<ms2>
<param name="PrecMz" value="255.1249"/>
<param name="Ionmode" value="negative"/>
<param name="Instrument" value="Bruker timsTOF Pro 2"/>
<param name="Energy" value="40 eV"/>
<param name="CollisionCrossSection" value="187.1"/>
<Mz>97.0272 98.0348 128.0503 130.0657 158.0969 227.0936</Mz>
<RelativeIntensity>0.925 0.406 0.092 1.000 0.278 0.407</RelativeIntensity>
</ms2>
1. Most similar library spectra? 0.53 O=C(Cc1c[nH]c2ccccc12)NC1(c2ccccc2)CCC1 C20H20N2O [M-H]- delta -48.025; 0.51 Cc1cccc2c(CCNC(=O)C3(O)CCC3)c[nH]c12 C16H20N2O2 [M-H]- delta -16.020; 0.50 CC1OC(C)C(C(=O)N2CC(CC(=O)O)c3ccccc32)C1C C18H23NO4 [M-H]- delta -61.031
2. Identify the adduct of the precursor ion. [M-H]-
3. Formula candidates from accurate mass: C10H21FO6 (-0.2 ppm), C14H16N4O (-0.9 ppm), C12H21N2O2P (-7.4 ppm), C13H21ClN2O (-8.1 ppm); 15 CHNOPSFCl formulas within 10 ppm
4. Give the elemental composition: C14H16N4O
5. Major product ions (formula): 227.0936 C12H11N4O-; 130.0657 C9H8N-; 97.0272 C3H3N3O-
6. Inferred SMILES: O=c1nc(CN2CC3(CCC3)c3ccccc32)[nH][nH]1
